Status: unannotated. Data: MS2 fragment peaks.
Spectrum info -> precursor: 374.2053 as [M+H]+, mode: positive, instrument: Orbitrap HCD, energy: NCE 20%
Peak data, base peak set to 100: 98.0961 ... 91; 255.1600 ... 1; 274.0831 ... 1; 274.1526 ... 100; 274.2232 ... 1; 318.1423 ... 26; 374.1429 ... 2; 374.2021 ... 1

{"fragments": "318.1423 C14H19F3N3O2+; 274.1526 C13H19F3N3+; 98.0961 C6H12N+", "neutral_losses": "C4H8 (butene) to 318.1423, C5H8O2 (C5H8O2 (Boc group as isobutene + CO2)) to 274.1526", "formula": "C18H26F3N3O2", "groups": "aniline nitrogen; carbamate; pyridine; piperidine; trifluoromethyl", "smiles": "O=C(OC(C)(C)C)N1CCC(CN(C)c2cc(C(F)(F)F)ccn2)CC1"}
